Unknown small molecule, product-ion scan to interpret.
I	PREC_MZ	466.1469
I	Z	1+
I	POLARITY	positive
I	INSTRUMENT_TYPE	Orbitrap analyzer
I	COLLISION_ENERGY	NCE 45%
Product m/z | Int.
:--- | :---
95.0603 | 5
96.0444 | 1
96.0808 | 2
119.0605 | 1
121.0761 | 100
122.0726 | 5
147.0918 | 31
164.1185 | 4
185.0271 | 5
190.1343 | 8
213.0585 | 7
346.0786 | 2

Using [M+H]+, the arithmetic 466.1469 - 1.0073 gives 465.1396 Da for M.
formula_candidates=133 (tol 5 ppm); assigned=C21H27N3O5S2; error=+0.9 ppm; rdbe=10
The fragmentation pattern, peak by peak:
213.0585 C10H13O3S+, loss of C11H15N3O2S
190.1343 C11H16N3+, loss of C10H12O5S2
147.0918 C9H11N2+, loss of C12H17NO5S2
121.0761 C7H9N2+, loss of C14H19NO5S2
95.0603 C5H7N2+, loss of C16H21NO5S2
Conclusion: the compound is O=S(=O)(c1ccc(OCC)cc1)C1CS(=O)(=O)CC1N1CCN(c2ccccn2)CC1, formula C21H27N3O5S2.
